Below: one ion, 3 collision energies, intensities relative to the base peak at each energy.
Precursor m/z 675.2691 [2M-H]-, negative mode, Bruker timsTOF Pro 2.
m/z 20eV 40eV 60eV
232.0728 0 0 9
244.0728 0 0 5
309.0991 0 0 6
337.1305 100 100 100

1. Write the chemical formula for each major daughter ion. 337.1305 C18H17N4O3-
2. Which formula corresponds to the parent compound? C18H18N4O3
3. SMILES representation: CCn1c(=O)[nH]c2cc(C(=O)NCCc3ccncc3)ccc2c1=O
